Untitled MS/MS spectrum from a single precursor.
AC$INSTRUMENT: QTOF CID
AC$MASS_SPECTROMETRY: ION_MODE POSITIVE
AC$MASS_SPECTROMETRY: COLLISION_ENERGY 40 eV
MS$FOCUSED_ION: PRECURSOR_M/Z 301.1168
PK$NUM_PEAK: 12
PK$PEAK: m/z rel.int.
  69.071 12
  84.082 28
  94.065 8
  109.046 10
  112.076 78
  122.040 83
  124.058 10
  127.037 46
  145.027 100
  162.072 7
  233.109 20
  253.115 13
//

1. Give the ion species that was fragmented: [M+H]+
2. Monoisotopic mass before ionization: 300.1086
3. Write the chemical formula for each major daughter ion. 233.109 C13H14FN2O+, 112.076 C6H10NO+, 84.082 C5H10N+
4. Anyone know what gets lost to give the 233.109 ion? CH2F2O
5. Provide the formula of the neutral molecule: C14H15F3N2O2
6. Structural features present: amide; benzene ring; piperidine; aryl fluoride
7. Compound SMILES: NC(=O)C1CCCN(C(=O)C(F)(F)c2ccc(F)cc2)C1
